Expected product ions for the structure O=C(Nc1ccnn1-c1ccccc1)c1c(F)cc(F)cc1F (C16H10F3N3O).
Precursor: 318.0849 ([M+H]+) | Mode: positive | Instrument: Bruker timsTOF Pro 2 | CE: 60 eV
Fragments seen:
| m/z | rel. int. |
|---|---|
| 81.0142 | 13 |
| 129.0154 | 2 |
| 131.0113 | 57 |
| 159.0059 | 100 |
